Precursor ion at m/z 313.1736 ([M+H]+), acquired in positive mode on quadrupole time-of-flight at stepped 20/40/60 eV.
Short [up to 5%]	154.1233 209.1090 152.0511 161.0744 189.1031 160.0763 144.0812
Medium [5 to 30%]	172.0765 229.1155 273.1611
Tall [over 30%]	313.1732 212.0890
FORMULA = C16H22F2N2O2
SMILES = CC(C)CC(=O)NC1CCN(c2ccccc2OC(F)F)C1
